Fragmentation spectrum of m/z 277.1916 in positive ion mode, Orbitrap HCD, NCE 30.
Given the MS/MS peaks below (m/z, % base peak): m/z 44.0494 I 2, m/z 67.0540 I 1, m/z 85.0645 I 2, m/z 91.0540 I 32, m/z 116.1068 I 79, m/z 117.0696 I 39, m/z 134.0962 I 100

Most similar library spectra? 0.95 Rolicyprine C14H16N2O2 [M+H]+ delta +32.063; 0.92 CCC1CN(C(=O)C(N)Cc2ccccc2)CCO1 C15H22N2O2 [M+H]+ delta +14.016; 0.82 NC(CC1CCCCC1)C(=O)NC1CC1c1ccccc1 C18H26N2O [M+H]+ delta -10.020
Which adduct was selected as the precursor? [M+H]+
Mass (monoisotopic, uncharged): 276.1838
Formulas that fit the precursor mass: C9H24N8S (-0.5 ppm), C16H24N2O2 (+2.0 ppm), C13H25FN2O3 (-2.2 ppm), C15H29ClO2 (-4.7 ppm); 5 CHNOPSFCl formulas within 5 ppm
Proposed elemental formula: C16H24N2O2
What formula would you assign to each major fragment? 134.0962 C9H12N+; 117.0696 C9H9+; 116.1068 C6H14NO+; 91.0540 C7H7+
Which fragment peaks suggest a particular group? 91.0540 = benzyl/tropylium
Output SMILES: CN(C(=O)C(N)CCc1ccccc1)C1CCOCC1
